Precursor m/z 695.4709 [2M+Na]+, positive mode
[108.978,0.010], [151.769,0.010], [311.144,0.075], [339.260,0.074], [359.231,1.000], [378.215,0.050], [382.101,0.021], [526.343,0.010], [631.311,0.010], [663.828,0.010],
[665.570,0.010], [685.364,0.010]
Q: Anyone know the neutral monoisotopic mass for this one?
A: 336.2413
Q: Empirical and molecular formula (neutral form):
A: C19H32N2O3
Q: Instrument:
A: Bruker timsTOF Pro 2
Q: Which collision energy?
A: 20 eV
Q: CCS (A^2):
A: 268.8
